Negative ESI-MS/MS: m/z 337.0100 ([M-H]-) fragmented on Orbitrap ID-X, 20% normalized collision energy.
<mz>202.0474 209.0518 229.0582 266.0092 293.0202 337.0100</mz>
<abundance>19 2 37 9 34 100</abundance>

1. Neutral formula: C14H8F2N2O4S
2. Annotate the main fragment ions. 293.0202 C13H7F2N2O2S-; 266.0092 C12H6F2NO2S-
3. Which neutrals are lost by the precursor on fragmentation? CO2 (carbon dioxide) to 293.0202
4. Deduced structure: N#Cc1ccccc1S(=O)(=O)Nc1cc(F)c(F)cc1C(=O)O
